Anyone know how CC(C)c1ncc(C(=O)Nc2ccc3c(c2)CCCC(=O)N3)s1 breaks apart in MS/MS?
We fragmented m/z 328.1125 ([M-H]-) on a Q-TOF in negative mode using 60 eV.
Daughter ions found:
157.041 / 100 C9H5N2O-
159.056 / 71 C9H7N2O-
173.036 / 11 C9H5N2O2-
183.057 / 8 C11H7N2O-
201.067 / 6 C11H9N2O2-
147.056 / 3 C8H7N2O-
126.039 / 2 C6H8NS-
131.060 / 2
CCS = 188.7
